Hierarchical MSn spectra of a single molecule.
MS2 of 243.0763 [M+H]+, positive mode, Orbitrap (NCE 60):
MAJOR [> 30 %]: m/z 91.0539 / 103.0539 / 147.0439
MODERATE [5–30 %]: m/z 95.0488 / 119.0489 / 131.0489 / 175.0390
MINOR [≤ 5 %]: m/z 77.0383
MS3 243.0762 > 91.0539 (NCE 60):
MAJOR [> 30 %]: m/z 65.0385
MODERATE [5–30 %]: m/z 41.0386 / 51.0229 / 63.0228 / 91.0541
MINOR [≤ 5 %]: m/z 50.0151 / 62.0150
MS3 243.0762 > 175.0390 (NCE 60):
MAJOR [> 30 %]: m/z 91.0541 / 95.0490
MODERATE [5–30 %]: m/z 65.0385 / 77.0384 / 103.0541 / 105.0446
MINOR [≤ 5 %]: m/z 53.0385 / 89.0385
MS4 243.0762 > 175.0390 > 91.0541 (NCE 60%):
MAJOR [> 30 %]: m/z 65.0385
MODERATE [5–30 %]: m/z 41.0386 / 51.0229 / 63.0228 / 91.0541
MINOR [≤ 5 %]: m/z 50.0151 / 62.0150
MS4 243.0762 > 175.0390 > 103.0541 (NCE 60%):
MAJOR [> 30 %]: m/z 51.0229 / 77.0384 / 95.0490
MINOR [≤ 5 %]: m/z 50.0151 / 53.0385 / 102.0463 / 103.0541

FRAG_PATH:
C13H11N2O3+ -(C6H4N2O3)-> C7H7+
C13H11N2O3+ -(C3H4N2)-> C10H7O3+ -(C3O3)-> C7H7+
C13H11N2O3+ -(C3H4N2)-> C10H7O3+ -(C2O3)-> C8H7+
Candidate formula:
C13H10N2O3
Structure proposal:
O=C(O)c1oc2ccccc2c1Cn1cccn1
